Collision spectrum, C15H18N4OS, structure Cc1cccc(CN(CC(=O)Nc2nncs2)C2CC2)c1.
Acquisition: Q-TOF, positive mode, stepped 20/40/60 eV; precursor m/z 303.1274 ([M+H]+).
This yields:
#m/z	rel. int.	Annotation
77.0393	71	C6H5+
79.0550	69	C6H7+
103.0548	61	C8H7+
105.0705	999	C8H9+
174.1284	287	C12H16N+
202.1234	165	C13H16NO+
303.1284	123	C15H19N4OS+
